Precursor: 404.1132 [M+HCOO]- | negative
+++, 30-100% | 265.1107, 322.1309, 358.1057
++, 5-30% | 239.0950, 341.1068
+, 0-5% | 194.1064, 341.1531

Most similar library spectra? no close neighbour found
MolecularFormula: C17H18ClN5O2
Major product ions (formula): 358.1057 C17H17ClN5O2-, 322.1309 C17H16N5O2-, 239.0950 C12H16ClN2O-
Predicted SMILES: CNC(=O)C1Cn2c(C)nnc2CN1Cc1c(Cl)oc2ccccc12
Which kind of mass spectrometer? Bruker timsTOF Pro 2
Energy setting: 20 eV
Collision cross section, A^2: 194.9
